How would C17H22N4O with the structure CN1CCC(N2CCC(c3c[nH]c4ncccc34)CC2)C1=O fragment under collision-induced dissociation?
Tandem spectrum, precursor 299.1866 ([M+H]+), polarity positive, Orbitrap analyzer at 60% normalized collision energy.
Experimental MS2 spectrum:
<mzs>44.049 58.065 171.092 119.060 99.092 84.081 110.096 127.086</mzs>
<intensities>100.0 86.7 58.8 46.8 45.9 44.3 38.7 36.7</intensities>
<assignment>"C2H6N+" "C3H8N+" "C11H11N2+" "C7H7N2+" "C5H11N2+" "C5H10N+" "C7H12N+" "C6H11N2O+"</assignment>
